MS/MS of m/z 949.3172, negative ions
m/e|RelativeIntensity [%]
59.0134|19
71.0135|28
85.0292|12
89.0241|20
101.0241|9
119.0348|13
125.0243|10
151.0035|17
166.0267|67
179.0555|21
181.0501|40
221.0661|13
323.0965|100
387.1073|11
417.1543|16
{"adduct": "[M+HCOO]-", "neutral_mass": "904.3212", "formula": "C40H56O23", "precursor_ion": "C41H57O25-", "fragments": "323.0965 C12H19O10-; 179.0555 C6H11O6-; 71.0135 C3H3O2-", "diagnostic_ions": "59.0134 = acetate or sugar cross-ring ion", "class": "Lignans, neolignans and related compounds / Lignan glycosides", "smiles": "COc1cc(C2OCC3C(c4cc(OC)c(OC5OC(COC6OC(CO)C(O)C(O)C6O)C(O)C(O)C5O)c(OC)c4)OCC23)cc(OC)c1OC1OC(CO)C(O)C(O)C1O", "instrument": "Orbitrap ID-X", "collision_energy": "NCE 15/20/60 merged"}
